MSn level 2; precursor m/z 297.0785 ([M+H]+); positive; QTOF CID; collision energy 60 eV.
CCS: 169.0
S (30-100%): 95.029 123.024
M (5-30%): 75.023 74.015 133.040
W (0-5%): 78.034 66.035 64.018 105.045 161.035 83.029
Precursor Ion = C15H10FN4O2+
Formula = C15H9FN4O2
Smiles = Cc1noc2ncc(-c3nnc(-c4ccc(F)cc4)o3)cc12
